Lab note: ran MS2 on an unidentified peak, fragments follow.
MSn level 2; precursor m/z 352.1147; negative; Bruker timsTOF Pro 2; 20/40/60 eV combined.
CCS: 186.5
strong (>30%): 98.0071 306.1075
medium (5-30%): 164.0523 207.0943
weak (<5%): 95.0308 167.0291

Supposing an [M+HCOO]- ion, M works out to 352.1147 - 44.9982 = 307.1165 Da.
39 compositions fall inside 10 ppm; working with C15H18FN3OS (+3.4 ppm; RDBE 8).
Breaking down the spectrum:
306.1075 C15H17FN3OS-, loss of formic acid from the adduct (CH2O2)
207.0943 C11H12FN2O-, loss of C5H7NO2S
164.0523 C9H7FNO-, loss of C7H12N2O2S
98.0071 C4H4NS-, loss of C12H15FN2O3
95.0308 C6H4F-, loss of C10H15N3O3S
Pretty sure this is Cc1csc(C(C)NC(=O)NC(C)c2ccc(F)cc2)n1 - formula checks out as C15H18FN3OS.
